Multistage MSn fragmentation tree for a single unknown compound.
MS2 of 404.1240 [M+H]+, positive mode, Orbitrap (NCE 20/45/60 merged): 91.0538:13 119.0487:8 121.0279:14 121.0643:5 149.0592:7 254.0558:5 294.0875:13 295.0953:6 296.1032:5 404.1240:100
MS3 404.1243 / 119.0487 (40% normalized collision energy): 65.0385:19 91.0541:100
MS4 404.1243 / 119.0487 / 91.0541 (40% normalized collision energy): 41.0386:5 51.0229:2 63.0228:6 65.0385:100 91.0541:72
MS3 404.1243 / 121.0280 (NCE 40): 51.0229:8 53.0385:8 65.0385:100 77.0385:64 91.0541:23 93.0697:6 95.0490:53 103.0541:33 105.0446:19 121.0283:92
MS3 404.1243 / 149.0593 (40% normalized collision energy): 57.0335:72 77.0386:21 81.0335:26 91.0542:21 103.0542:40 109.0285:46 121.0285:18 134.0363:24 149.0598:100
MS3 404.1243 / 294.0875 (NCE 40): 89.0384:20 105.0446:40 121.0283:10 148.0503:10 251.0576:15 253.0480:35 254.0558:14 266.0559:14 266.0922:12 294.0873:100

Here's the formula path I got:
C22H18N3O5+, minus C14H11N3O4 gives C8H7O+, minus CO gives C7H7+
C22H18N3O5+, minus C15H13N3O3 gives C7H5O2+
C22H18N3O5+, minus C13H9N3O3 gives C9H9O2+
C22H18N3O5+, minus C6H6O2 gives C16H12N3O3+
Q: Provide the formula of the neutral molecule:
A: C22H17N3O5
Q: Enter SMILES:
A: O=C(Nc1cnn(CC2COc3ccccc3O2)c1)c1cc(=O)c2ccccc2o1
